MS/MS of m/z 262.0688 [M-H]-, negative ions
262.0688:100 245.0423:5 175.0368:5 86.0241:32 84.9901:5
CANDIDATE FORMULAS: C6H13ClF3N5O (0.0 ppm), C14H11F2NO2 (+1.1 ppm), C7H11F2N7S (-1.5 ppm), C17H13NS (-3.0 ppm), C11H12F3NO3 (-3.2 ppm); 13 CHNOPSFCl formulas within 5 ppm
FORMULA: C11H12F3NO3
FRAGMENTS: 245.0423 C11H8F3O3-, 86.0241 C3H4NO2-, 84.9901 CF3O-
NEUTRAL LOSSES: H3N (ammonia) to 245.0423
SMILES: CC(N)(Cc1ccc(OC(F)(F)F)cc1)C(=O)O
INSTRUMENT: Orbitrap ID-X
COLLISION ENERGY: 20% (normalized)
